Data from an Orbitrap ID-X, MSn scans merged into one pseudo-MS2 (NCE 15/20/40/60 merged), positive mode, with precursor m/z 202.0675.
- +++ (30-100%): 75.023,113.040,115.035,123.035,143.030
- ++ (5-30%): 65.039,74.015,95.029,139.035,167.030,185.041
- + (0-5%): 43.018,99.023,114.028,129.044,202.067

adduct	[M+H]+
candidate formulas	C9H9F2NO2 (+0.4 ppm), C4H10ClF2N5 (+4.7 ppm), C12H11NS (-5.0 ppm)
formula	C9H9F2NO2
rdbe	5
smiles	NC(CC(=O)O)c1ccc(F)cc1F
name	(3R)-3-amino-3-(2,4-difluorophenyl)propanoic acid
